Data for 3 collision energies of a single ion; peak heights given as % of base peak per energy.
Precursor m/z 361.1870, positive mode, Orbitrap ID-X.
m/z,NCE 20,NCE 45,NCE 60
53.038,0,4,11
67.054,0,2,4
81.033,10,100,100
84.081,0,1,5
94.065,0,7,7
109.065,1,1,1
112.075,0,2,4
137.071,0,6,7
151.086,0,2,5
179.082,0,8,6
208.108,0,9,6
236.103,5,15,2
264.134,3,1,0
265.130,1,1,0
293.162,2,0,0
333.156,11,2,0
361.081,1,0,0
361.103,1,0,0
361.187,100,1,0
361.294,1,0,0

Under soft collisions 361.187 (C18H25N4O4+) leads; under hard collisions 81.033 (C5H5O+) leads.
{"adduct": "[M+H]+", "fragments": "333.156 C16H21N4O4+, 236.103 C11H14N3O3+, 81.033 C5H5O+, 53.038 C4H5+", "formula": "C18H24N4O4", "name": "1-(3-ETHYL-1-METHYL-2,6-DIOXO-1,2,3,6-TETRAHYDROPYRIMIDIN-4-YL)-N-[(FURAN-2-YL)METHYL]PIPERIDINE-3-CARBOXAMIDE", "smiles": "CCn1c(N2CCCC(C(=O)NCc3ccco3)C2)cc(=O)n(C)c1=O"}
